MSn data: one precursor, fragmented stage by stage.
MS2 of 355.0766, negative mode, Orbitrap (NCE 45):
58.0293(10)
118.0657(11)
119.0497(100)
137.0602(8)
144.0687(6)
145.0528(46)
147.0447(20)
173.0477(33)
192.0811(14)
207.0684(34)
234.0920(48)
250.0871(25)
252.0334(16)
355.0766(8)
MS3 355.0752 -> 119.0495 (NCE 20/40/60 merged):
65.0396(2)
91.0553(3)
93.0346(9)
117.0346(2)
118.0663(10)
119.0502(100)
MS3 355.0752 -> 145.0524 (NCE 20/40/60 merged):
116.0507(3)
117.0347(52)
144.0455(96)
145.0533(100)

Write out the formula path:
C18H15N2O4S- -(C9H8NO3S)-> C9H7NO-
What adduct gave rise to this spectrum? [M-H]-. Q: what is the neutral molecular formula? C18H16N2O4S. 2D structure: CC(=O)NS(=O)(=O)c1ccc(-c2c(-c3ccccc3)noc2C)cc1.
